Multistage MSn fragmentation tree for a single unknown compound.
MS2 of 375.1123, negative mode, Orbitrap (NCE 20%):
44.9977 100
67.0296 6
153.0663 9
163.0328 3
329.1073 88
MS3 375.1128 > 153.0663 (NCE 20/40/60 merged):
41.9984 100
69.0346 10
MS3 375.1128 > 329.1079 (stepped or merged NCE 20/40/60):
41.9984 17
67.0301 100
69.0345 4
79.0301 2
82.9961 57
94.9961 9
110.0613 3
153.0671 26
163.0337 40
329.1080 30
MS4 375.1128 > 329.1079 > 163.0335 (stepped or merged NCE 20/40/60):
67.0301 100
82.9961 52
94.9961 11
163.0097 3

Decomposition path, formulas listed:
C17H19N4O4S- -(C10H10N2O2S)-> C7H9N2O2-
C17H19N4O4S- -(CH2O2)-> C16H17N4O2S- -(C8H10N2O2)-> C8H7N2S-
adduct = [M+HCOO]-
formula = C16H18N4O2S
smiles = Cc1noc(C)c1CC(=O)NCC(c1cccs1)n1cccn1
